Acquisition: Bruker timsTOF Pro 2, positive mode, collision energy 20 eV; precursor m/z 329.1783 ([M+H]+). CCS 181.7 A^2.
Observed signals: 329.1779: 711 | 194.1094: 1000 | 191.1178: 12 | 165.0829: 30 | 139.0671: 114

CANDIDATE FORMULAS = C16H26FN2O2P (-1.7 ppm), C18H21FN4O (+3.3 ppm), C13H27F2N2O3P (-5.2 ppm); 38 CHNOPSFCl formulas within 10 ppm
FORMULA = C18H21FN4O
FRAGMENTS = 194.1094 C10H13FN3+, 139.0671 C7H8FN2+
SMILES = c1ccc(N(C)C(=O)CN2CCN(c3ccc(F)cn3)CC2)cc1
